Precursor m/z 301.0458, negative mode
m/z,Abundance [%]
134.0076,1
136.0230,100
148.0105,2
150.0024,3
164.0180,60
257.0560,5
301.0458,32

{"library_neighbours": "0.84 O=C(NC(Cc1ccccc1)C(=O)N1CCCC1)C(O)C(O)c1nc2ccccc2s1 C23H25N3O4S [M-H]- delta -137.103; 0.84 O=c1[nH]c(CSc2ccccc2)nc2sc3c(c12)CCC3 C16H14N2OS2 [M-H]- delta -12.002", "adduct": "[M-H]-", "neutral_mass": "302.0525", "formula": "C15H11FN2O2S", "fragments": "257.0560 C14H10FN2S-; 164.0180 C8H6NOS-; 136.0230 C7H6NS-", "groups": "amide, benzene ring, thiazole, aryl fluoride", "smiles": "c1cccc2c1sc(=O)n2CC(=O)Nc1cccc(F)c1", "instrument": "Orbitrap ID-X", "collision_energy": "NCE 20"}
